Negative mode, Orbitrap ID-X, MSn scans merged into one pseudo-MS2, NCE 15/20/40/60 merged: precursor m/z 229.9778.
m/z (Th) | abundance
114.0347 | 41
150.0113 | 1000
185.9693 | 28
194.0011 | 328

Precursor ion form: [M+Cl]-. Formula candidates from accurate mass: C8H6NO3P (-0.7 ppm), C9H6ClNO2 (-1.6 ppm), C5H4F3N3S (+3.1 ppm); 5 CHNOPSFCl formulas within 5 ppm. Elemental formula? C9H6ClNO2. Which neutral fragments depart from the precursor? ClH (hydrogen chloride) to 194.0011. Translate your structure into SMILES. O=C(O)c1cc2cc(Cl)ccc2[nH]1. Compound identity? 5-Chloroindole-2-carboxylic acid.
